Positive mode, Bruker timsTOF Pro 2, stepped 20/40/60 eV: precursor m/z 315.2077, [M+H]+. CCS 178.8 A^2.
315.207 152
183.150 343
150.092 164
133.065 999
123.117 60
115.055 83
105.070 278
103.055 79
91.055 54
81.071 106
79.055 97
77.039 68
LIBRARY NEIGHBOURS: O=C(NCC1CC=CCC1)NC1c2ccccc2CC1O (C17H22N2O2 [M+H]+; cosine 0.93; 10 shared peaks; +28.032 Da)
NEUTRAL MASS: 314.1994
FORMULA: C19H26N2O2
DIAGNOSTIC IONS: 91.055 = benzyl/tropylium; 77.039 = phenyl
SMILES: C1C=C(CCNC(=O)NC2c3ccccc3CC2O)CCCC1
